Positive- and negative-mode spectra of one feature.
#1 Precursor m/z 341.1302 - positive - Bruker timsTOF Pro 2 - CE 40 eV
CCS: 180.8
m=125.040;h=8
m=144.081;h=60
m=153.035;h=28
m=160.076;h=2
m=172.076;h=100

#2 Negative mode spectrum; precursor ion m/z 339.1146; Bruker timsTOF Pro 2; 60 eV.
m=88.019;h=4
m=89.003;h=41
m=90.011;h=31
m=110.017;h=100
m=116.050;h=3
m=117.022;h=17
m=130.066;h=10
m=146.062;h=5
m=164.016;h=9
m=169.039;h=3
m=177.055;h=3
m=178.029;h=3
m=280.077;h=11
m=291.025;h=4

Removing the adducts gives 340.1229 from 341.1302 as [M+H]+, 340.1219 from 339.1146 as [M-H]-.
Question: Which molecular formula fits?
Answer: C19H17FN2O3
Question: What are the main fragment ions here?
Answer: from the [M+H]+ precursor, 153.035 C8H6FO2+; 144.081 C10H10N+; 125.040 C7H6FO+
Question: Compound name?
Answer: 4-fluoro-3-methoxy-N-[(1-methyl-2-oxo-1,2-dihydroquinolin-3-yl)methyl]benzamide
Question: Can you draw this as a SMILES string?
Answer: COc1cc(C(=O)NCc2cc3ccccc3n(C)c2=O)ccc1F
